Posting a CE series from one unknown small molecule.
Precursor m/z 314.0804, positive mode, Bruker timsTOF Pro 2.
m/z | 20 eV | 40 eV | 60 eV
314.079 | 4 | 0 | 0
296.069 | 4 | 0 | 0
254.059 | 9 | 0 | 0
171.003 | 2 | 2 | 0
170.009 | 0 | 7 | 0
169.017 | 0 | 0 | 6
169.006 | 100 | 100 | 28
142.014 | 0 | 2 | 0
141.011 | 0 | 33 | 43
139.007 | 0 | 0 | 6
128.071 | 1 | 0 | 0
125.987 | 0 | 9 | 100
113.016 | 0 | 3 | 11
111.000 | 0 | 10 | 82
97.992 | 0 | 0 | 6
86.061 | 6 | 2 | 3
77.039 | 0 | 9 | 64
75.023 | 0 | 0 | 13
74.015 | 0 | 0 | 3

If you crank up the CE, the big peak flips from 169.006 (C8H6ClO2+) to 125.987 (C6H3ClO+).
Precursor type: [M+H]+. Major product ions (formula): 169.006 C8H6ClO2+; 141.011 C7H6ClO+; 125.987 C6H3ClO+; 113.016 C6H6Cl+; 111.000 C6H4Cl+; 77.039 C6H5+; 75.023 C6H3+. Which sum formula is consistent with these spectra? C14H16ClNO5. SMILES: COc1cc(C(=O)N2CCOCC2CC(=O)O)ccc1Cl. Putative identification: 2-[4-(4-chloro-3-methoxybenzoyl)morpholin-3-yl]acetic acid.
